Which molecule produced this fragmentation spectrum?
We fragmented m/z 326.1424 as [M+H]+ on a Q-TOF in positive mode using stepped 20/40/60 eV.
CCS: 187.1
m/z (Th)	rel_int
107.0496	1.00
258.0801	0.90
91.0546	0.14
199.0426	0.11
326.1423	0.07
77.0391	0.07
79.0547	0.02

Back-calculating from [M+H]+, 326.1424 - 1.0073 yields a neutral mass of 325.1351 Da.
Accurate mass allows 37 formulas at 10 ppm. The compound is C16H23NO4S (+1.1 ppm, 6 rings plus double bonds).
The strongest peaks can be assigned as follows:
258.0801 C11H16NO4S+, loss of C5H8
199.0426 C9H11O3S+, loss of C7H13NO
107.0496 C7H7O+, loss of C9H17NO3S
91.0546 C7H7+, loss of C9H17NO4S; benzyl/tropylium
77.0391 C6H5+, loss of C10H19NO4S; phenyl
Which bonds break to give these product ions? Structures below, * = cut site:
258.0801 *OCC(*)NCc1ccc(S(=O)(=O)CCO)cc1
199.0426 *Cc1ccc(S(=O)(=O)CCO)cc1
91.0546 *Cc1ccc(*)cc1
77.0391 *c1ccc(*)cc1
The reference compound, O=S(=O)(CCO)c1ccc(CNC2COC3(CCC3)C2)cc1, has the formula C16H23NO4S.
